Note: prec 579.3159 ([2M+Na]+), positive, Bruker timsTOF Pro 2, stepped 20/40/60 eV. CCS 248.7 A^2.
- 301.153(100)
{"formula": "C15H22N2O3"}
